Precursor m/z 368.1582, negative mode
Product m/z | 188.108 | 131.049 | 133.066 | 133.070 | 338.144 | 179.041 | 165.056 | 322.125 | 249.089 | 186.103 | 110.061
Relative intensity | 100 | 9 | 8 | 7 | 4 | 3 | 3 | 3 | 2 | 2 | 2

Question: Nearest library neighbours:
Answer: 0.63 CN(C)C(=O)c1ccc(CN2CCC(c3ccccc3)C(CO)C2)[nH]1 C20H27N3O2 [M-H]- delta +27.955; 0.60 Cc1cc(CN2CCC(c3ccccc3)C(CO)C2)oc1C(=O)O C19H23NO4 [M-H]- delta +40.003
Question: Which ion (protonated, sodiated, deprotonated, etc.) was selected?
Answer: [M-H]-
Question: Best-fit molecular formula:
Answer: C21H21F2N3O
Question: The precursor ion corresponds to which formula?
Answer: C21H20F2N3O-
Question: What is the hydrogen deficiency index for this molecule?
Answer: 12
Question: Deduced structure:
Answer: OCC1CN(c2nc(C(F)F)nc3ccccc23)CCC1c1ccccc1
Question: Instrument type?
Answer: Bruker timsTOF Pro 2
Question: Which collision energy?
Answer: 20 eV
Question: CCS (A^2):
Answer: 186.2
